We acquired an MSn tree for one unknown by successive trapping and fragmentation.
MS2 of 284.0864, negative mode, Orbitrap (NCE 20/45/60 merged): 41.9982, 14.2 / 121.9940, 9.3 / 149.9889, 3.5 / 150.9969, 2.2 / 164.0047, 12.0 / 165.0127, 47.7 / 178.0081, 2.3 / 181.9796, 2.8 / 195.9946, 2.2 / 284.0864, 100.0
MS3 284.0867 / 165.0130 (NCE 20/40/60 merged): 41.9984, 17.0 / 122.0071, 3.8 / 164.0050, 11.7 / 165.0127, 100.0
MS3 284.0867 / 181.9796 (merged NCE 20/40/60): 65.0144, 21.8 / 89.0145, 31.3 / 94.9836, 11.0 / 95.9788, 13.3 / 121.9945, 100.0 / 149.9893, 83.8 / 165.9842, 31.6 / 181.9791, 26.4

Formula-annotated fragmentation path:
C15H14N3OS-, minus C8H9N gives C7H5N2OS-
How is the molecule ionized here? [M-H]-
Elemental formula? C15H15N3OS
What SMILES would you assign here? CC(NCc1nc(=O)c2sccc2[nH]1)c1ccccc1
